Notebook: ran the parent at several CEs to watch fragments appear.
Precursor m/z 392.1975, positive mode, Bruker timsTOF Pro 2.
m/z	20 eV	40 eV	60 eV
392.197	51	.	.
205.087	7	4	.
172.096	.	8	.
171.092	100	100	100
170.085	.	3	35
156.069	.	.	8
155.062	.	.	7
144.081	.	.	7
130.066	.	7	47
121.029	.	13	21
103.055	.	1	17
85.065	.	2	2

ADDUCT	[M+H]+
FRAGMENTS	171.092 C11H11N2+; 170.085 C11H10N2+; 130.066 C9H8N+; 121.029 C7H5O2+; 103.055 C8H7+
FORMULA	C23H25N3O3
SMILES	Cn1ccnc1C(NC(=O)c1ccc(OCC2CCCO2)cc1)c1ccccc1
NAME	N-[(1-methyl-1H-imidazol-2-yl)(phenyl)methyl]-4-[(oxolan-2-yl)methoxy]benzamide
